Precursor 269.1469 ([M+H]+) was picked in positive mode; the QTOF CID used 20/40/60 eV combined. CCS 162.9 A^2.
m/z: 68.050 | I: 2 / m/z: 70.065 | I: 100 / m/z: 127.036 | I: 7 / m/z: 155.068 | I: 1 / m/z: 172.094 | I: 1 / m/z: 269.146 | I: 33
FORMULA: C14H18F2N2O
FRAGMENTS: 127.036 C7H5F2+, 70.065 C4H8N+
GROUPS: amide, secondary amine, benzene ring, pyrrolidine, aryl fluoride
SMILES: O=C(NCC(C)c1ccc(F)c(F)c1)C1CCCN1
